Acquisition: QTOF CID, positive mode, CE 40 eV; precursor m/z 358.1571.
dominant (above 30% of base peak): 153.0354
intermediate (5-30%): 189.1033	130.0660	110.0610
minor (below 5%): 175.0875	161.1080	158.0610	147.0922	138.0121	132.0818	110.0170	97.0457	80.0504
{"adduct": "[M+H]+", "formula": "C19H20FN3O3", "name": "2-fluoro-6-methoxy-N-{[(2R,3S)-1-methyl-5-oxo-2-(pyridin-4-yl)pyrrolidin-3-yl]methyl}benzamide", "smiles": "COc1cccc(F)c1C(=O)NCC1CC(=O)N(C)C1c1ccncc1"}
